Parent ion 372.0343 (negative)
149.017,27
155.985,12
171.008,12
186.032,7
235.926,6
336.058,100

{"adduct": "[M+Cl]-", "formula": "C15H16ClN3O2S", "fragments": "336.058 C15H15ClN3O2S-; 186.032 C8H9ClNO2-; 149.017 C7H5N2S-", "smiles": "COc1cc(NC(=S)NCc2cccnc2)c(OC)cc1Cl", "instrument": "Orbitrap ID-X", "collision_energy": "stepped or merged NCE 15/20/60"}
